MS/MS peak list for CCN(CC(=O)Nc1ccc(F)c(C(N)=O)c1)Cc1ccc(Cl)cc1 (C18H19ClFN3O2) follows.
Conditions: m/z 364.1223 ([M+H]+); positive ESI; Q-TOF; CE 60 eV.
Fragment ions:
89.039 12 <C7H5+>
99.000 7
125.016 100 <C7H6Cl+>
